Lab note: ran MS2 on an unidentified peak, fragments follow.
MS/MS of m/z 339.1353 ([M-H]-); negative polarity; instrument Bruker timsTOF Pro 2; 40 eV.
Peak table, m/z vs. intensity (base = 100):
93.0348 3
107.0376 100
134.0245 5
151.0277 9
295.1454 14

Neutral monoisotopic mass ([M-H]-): 339.1353 + 1.0073 = 340.1426 Da
Formula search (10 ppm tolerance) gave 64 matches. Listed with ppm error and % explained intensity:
C19H20N2O4 +0.8 ppm, 100%
C12H20N8O2S -1.2 ppm, 100%
C16H21FN2O5 -2.6 ppm, 100%
C14H21ClN6O2 +3.3 ppm, 100%
Tie-break: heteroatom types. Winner C19H20N2O4 (+0.8 ppm, RDBE 11); runner-up C12H20N8O2S needs more element kinds.
The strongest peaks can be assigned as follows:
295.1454 C18H19N2O2-, loss of carbon dioxide (CO2)
151.0277 C7H5NO3-, loss of C12H14NO
134.0245 C7H4NO2-, loss of C12H15NO2
107.0376 C6H5NO-, loss of C13H14NO3
93.0348 C6H5O-, loss of C13H14N2O3
Substructures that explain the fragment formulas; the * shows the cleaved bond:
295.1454 *c1cc(NC(=O)C(c2ccccc2)N2CCCC2)ccc1O
151.0277 *Nc1ccc(O)c(C(=O)O)c1
107.0376 *Nc1ccc(O)c(*)c1
93.0348 *c1ccc(O)c(*)c1
Identified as O=C(Nc1ccc(O)c(C(=O)O)c1)C(c1ccccc1)N1CCCC1 (molecular formula C19H20N2O4).
